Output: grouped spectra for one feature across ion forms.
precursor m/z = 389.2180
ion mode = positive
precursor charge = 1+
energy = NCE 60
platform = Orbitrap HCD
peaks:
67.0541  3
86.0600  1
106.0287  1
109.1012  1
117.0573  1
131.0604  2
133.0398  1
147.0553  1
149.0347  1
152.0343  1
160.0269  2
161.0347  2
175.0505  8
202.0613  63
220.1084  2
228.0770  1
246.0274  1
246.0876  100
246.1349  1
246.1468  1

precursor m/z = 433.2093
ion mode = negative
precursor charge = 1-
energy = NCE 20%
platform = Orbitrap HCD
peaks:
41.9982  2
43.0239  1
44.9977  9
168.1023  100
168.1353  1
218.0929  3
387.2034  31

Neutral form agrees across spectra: 388.2107 from 389.2180 as [M+H]+; 388.2111 from 433.2093 as [M+HCOO]-.
Elemental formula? C20H28N4O4. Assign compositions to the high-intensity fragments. from the [M+H]+ precursor, 246.0876 C12H12N3O3+; 202.0613 C10H8N3O2+; 175.0505 C9H7N2O2+. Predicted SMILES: O=C(NCC1(O)CCCCCC1)Nc1ccc2nc(N3CCOCC3)oc2c1.
